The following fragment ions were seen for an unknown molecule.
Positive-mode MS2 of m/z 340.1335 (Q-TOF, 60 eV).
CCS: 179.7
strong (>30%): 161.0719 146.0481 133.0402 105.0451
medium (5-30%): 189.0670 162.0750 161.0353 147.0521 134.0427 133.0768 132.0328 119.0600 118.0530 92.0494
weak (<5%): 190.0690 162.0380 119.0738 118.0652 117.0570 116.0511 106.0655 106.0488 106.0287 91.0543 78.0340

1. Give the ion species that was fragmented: [M+H]+
2. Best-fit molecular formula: C15H21N3O4S
3. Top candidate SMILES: CCn1c(=O)[nH]c2ccc(C(=O)N(C)CCS(=O)(=O)CC)cc21
